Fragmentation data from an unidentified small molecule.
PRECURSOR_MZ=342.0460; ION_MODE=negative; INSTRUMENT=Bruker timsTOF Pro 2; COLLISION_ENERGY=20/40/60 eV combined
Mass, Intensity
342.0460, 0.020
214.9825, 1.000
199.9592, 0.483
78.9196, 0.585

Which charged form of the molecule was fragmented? [M-H]-. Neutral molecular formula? C13H18BrN3O3. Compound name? 1-(5-bromo-6-methoxy-4-methylpyridin-3-yl)-3-[(1s,3s)-3-(hydroxymethyl)cyclobutyl]urea. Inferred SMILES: COc1ncc(NC(=O)NC2CC(CO)C2)c(C)c1Br.
